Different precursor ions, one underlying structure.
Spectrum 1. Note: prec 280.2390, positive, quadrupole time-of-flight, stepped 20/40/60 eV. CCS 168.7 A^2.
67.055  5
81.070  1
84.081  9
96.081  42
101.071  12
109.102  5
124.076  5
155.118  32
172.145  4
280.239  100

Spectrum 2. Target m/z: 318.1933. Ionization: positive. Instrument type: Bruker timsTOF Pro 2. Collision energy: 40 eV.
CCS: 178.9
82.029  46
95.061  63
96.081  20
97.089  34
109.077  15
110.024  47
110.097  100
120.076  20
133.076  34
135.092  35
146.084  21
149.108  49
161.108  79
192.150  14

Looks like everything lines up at 279.2317 from 280.2390 as [M+H]+; 279.2301 from 318.1933 as [M+K]+ neutral.
Formula	C16H29N3O
Fragments	from the [M+K]+ precursor, 161.108 C10H13N2+, 149.108 C9H13N2+, 110.097 C7H12N+, 110.024 C3H7KN2+, 95.061 C5H7N2+
Smiles	CNC(=O)CN1CCC(NC2CCC3CCC2C3)CC1
